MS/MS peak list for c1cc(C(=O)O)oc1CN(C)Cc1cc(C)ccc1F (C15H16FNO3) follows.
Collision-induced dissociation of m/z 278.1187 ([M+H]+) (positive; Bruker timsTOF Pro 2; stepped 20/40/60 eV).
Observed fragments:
{"mz_array": [278.119,203.087,154.104,152.087,125.024,123.061,103.055,97.029,81.034,79.018,77.039,69.033],
 "intensity_array": [0.16,0.05,0.03,0.07,1.00,0.82,0.11,0.18,0.12,0.28,0.13,0.04]}
Ion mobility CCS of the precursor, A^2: 162.8
